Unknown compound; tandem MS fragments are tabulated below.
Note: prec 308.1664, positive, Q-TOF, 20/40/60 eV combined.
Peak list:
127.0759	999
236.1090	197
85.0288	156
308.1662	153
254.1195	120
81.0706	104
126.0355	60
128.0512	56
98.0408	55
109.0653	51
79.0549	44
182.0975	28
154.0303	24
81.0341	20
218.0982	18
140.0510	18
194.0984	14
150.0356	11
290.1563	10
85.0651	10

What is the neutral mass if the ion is [M+H]+? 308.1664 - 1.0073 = 307.1591 Da.
Note: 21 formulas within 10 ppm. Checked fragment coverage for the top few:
C10H22FN7OS +0.2 ppm, 99%
C17H22FNO3 +2.4 ppm, 100%
C11H23FN5O2P +5.8 ppm, 98%
C20H21NO2 +6.2 ppm, 97%
C10H19F2N7O2 +7.5 ppm, 99%
Although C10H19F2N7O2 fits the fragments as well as C17H22FNO3 does, the formula is C17H22FNO3 (+2.4 ppm, RDBE 7).
Candidate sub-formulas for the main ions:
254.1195 C13H17FNO3+, loss of C4H6
236.1090 C13H15FNO2+, loss of C4H8O
128.0512 C6H7FNO+, loss of C11H16O2
127.0759 C7H11O2+, loss of C10H12FNO
126.0355 C6H5FNO+, loss of C11H18O2
109.0653 C7H9O+, loss of C10H14FNO2
98.0408 C5H5FN+, loss of C12H18O3
85.0288 C4H5O2+, loss of C13H18FNO
81.0706 C6H9+, loss of C11H14FNO3
Interpreted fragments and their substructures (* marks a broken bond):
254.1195 *Oc1cc(F)ccc1NC(=O)CCC1CCCO1
128.0512 *Nc1ccc(F)cc1O*
127.0759 *C(=O)CCC1CCCO1
126.0355 *Nc1ccc(F)cc1O*
The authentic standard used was N-[2-(cyclopropylmethoxy)-4-fluorophenyl]-3-(oxolan-2-yl)propanamide, C17H22FNO3, SMILES O=C(CCC1CCCO1)Nc1ccc(F)cc1OCC1CC1.
